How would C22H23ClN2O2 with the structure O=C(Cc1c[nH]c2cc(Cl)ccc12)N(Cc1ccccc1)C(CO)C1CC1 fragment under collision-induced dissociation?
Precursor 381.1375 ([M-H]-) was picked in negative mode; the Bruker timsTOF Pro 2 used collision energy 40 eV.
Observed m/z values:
77.040  4 C6H5-; 150.011  15 C8H5ClN-; 160.112  6 C11H14N-; 162.012  100 C9H5ClN-; 164.028  44 C9H7ClN-; 180.021  8; 190.007  73 C10H5ClNO-; 192.020  21; 208.017  20; 280.053  3 C17H11ClNO-; 297.079  6 C17H14ClN2O-; 351.129  5 C21H20ClN2O-; 381.137  9 C22H22ClN2O2-
